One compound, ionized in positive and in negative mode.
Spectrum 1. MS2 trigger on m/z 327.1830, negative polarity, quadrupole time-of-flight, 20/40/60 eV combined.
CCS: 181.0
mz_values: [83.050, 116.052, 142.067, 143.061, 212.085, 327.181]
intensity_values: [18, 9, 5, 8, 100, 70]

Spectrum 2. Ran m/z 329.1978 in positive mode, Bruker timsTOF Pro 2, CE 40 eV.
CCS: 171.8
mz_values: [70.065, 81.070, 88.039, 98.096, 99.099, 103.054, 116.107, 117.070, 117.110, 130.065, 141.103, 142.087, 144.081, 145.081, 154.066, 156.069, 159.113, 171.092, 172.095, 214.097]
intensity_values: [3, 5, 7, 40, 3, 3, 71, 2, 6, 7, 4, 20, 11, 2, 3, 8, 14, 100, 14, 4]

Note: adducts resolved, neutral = 328.1903 from 327.1830 as [M-H]-; 328.1905 from 329.1978 as [M+H]+.
Q: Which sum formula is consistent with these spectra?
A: C18H24N4O2
Q: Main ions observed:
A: from the [M+H]+ precursor, 171.092 C11H11N2+, 159.113 C7H15N2O2+, 142.087 C7H12NO2+, 116.107 C6H14NO+, 98.096 C6H12N+
Q: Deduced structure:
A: CC(NC(=O)N1CCCC(CO)C1)c1cccc(-n2cccn2)c1
